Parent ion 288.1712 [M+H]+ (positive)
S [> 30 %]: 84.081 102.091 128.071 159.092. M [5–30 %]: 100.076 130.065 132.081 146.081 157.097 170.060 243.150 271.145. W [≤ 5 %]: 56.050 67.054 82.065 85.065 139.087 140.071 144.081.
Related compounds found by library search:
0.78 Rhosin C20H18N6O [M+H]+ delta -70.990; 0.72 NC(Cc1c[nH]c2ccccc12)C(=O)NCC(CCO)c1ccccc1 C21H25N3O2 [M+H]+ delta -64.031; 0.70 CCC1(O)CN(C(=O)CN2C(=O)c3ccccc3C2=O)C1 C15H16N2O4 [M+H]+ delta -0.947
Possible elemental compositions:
C16H21N3O2 (+1.9 ppm), C15H26ClNO2 (-4.5 ppm), C11H22ClN7 (+4.9 ppm); 10 CHNOPSFCl formulas within 5 ppm
MolecularFormula:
C16H21N3O2
Diagnostic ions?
159.092 = tryptophan immonium, 130.065 = indolylmethyl (quinolinium), 84.081 = tetrahydropyridinium (piperidine type)
Total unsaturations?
8
Proposed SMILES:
NC(Cc1c[nH]c2ccccc12)C(=O)N1CCCC(O)C1
Which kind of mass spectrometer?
Orbitrap ID-X
CE:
NCE 30
